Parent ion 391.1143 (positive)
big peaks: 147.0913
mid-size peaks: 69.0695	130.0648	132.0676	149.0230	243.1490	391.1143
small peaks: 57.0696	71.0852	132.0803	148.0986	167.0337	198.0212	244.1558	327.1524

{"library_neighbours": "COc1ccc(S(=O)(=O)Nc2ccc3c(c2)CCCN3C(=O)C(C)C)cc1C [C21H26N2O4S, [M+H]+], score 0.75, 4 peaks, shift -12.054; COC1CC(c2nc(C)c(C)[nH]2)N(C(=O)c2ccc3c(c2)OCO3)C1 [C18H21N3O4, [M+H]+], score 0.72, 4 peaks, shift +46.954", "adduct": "[M+H]+", "formula": "C19H22N2O3S2", "fragments": "243.1490 C15H19N2O+; 147.0913 C9H11N2+; 69.0695 C5H9+", "smiles": "O=C(Nc1ccc2c(c1)CCCN2S(=O)(=O)c1cccs1)C1CCCC1", "instrument": "Orbitrap ID-X", "collision_energy": "stepped or merged NCE 20/30/60"}
